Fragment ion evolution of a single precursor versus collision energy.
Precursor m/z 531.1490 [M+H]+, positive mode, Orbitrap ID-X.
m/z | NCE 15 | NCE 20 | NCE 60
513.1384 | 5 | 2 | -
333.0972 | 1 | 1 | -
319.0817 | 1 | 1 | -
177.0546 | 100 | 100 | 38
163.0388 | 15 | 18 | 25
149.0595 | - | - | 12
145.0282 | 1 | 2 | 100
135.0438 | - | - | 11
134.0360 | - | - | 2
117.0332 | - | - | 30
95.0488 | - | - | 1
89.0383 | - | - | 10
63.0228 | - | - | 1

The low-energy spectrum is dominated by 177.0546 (C10H9O3+), the high-energy spectrum by 145.0282 (C9H5O2+).
Q: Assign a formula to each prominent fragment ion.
177.0546 C10H9O3+; 163.0388 C9H7O3+; 149.0595 C9H9O2+; 145.0282 C9H5O2+; 135.0438 C8H7O2+; 117.0332 C8H5O+; 89.0383 C7H5+
Formula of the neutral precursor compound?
C26H26O12
Molecule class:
Organooxygen compounds
Top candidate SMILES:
COc1cc(C=CC(=O)OC2CC(O)(C(=O)O)CC(O)C2OC(=O)C=Cc2ccc(O)c(O)c2)ccc1O
Any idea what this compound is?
4-Caffeoyl-5-feruloylquinic acid
